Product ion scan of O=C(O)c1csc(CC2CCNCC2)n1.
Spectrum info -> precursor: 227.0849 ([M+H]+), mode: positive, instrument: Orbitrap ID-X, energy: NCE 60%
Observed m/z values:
55.0542/8 56.0494/11 67.0541/7 79.0541/7 80.0494/9 81.0698/12 82.0650/100 91.0541/7 108.0807/8 120.0807/9 140.0528/15 143.0034/9 156.0112/10 181.0794/12 192.0477/8 210.0585/18
